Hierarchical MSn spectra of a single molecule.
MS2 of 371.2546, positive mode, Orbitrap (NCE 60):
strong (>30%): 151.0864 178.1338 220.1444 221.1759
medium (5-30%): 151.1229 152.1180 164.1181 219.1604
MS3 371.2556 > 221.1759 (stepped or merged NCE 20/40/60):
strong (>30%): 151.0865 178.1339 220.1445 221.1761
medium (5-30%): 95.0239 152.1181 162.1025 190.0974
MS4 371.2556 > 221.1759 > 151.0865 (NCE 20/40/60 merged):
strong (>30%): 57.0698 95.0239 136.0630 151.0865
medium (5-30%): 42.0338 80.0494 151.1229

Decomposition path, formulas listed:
C20H31N6O+ -(C8H10N2O)-> C12H21N4+
adduct: [M+H]+
formula: C20H30N6O
smiles: Cc1cc(N2CCN(C(=O)c3cn[nH]c3C(C)(C)C)CC2)nc(C(C)C)n1
